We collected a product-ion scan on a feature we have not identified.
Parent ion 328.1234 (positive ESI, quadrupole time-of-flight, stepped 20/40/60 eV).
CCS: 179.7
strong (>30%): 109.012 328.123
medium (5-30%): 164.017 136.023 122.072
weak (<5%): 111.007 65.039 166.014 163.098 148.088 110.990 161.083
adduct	[M+H]+
formula	C16H17N5OS
smiles	C1CN(c2cnccn2)CCN1Cc1coc(-c2cccs2)n1
name	2-(4-{[2-(thiophen-2-yl)-1,3-oxazol-4-yl]methyl}piperazin-1-yl)pyrazine
